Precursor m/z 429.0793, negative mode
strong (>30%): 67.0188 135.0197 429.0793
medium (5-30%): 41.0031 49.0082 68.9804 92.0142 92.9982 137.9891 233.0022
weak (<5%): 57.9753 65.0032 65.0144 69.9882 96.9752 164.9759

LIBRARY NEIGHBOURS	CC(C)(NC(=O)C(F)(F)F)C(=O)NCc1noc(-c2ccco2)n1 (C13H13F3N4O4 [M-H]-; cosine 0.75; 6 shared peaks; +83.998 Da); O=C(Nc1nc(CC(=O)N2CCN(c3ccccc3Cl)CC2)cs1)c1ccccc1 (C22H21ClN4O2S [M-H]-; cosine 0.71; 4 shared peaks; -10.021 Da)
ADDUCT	[M-H]-
NEUTRAL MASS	430.0866
FORMULA	C20H19ClN4O3S
SMILES	N1(C(=O)Cc2csc(NC(=O)c3ccco3)n2)CCN(c2cccc(Cl)c2)CC1
INSTRUMENT	Orbitrap ID-X, MSn scans merged into one pseudo-MS2
COLLISION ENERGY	merged NCE 20/40/60
